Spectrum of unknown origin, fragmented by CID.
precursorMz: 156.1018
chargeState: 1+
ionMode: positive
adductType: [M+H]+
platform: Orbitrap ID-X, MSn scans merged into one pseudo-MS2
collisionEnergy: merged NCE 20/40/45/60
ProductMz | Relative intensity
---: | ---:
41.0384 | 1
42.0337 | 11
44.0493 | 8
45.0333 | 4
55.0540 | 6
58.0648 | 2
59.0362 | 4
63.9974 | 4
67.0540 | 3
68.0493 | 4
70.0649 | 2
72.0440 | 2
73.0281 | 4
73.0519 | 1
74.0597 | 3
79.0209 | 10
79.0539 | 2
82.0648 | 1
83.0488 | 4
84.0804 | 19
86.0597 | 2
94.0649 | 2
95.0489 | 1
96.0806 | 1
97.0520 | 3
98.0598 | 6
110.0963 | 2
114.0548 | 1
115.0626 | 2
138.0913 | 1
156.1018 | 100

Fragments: 98.0598 C5H8NO+; 84.0804 C5H10N+; 55.0540 C4H7+; 44.0493 C2H6N+; 42.0337 C2H4N+
Diagnostic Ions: 84.0804 = tetrahydropyridinium (piperidine type); 70.0649 = pyrrolinium (proline/pyrrolidine immonium)
Formula: C8H13NO2
Rdbe: 3
Class: Oxazinanes / Morpholines
Groups: alcohol; tertiary amine; piperidine; morpholine; pyrrolidine; epoxide
Smiles: CN1C2CC(O)CC1C1OC12
Name: Scopine
Main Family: Solanaceae
